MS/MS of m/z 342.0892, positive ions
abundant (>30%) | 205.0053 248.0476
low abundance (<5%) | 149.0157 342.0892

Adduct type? [M+H]+
Neutral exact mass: 341.0819
What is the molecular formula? C19H16ClNO3
Assign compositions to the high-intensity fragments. 248.0476 C13H11ClNO2+; 205.0053 C11H6ClO2+
IHD? 12
Compound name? 5-(4-chlorophenyl)-N-(2-phenoxyethyl)furan-2-carboxamide
Output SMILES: c1cc(-c2ccc(C(=O)NCCOc3ccccc3)o2)ccc1Cl
Instrument: Orbitrap ID-X
CE: NCE 30
